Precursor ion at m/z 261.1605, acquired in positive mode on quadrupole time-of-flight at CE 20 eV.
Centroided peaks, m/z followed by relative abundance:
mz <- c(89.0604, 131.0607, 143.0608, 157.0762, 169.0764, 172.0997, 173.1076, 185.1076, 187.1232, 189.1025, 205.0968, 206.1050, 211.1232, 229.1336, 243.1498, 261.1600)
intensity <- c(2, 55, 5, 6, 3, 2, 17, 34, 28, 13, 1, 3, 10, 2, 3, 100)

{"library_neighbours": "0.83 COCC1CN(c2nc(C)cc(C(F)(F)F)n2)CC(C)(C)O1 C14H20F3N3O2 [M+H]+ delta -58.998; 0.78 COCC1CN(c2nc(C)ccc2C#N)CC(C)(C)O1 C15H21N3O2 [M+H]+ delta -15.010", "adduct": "[M+H]+", "neutral_mass": "260.1525", "candidate_formulas": "C8H20N8S (+0.2 ppm), C15H20N2O2 (+2.9 ppm), C10H21ClN6 (+6.2 ppm), C10H20F4N2O (+7.9 ppm); 8 CHNOPSFCl formulas within 10 ppm", "formula": "C15H20N2O2", "fragments": "211.1232 C14H15N2+, 189.1025 C11H13N2O+, 187.1232 C12H15N2+, 185.1076 C12H13N2+, 173.1076 C11H13N2+, 157.0762 C10H9N2+, 143.0608 C9H7N2+, 131.0607 C8H7N2+", "smiles": "COCC1CN(c2ccc(C#N)cc2)CC(C)(C)O1", "name": "4-[6-(methoxymethyl)-2,2-dimethylmorpholin-4-yl]benzonitrile"}
